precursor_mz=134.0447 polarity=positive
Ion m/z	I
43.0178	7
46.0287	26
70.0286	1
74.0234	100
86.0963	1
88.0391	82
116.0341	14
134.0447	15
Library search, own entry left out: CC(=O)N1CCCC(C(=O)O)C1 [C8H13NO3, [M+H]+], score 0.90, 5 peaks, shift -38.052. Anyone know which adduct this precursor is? [M+H]+. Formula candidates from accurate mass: C4H7NO4 (-0.6 ppm). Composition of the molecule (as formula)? C4H7NO4. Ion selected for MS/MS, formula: C4H8NO4+. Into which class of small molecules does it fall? Carboxylic acids and derivatives / Amino acids, peptides, and analogues. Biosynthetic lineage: Amino acids and Peptides; Small peptides; Aminoacids. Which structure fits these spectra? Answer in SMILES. NC(CC(=O)O)C(=O)O. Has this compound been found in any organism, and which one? Caenorhabditis elegans, Homo sapiens, Escherichia coli, Chondria armata and 19 more. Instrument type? Orbitrap ID-X. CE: 15% (normalized).
